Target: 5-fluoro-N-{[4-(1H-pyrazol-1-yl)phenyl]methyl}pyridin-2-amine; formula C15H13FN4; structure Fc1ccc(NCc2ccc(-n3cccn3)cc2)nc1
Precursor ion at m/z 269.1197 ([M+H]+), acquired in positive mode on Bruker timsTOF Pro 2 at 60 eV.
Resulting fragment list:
MAJOR (above 30% of base peak)	77.040 [C6H5+] 89.040 [C7H5+] 90.047 103.055 127.055 128.063 130.066 157.077 [C10H9N2+]
MODERATE (5-30%)	96.025 [C5H3FN+] 102.047 104.050 [C7H6N+] 106.066 [C7H8N+] 117.058 125.052 [C6H6FN2+] 142.054 [C9H6N2+] 155.061 [C10H7N2+] 156.069 [C10H8N2+]
MINOR (below 5%)	76.019 [C5H2N+] 101.040 116.050
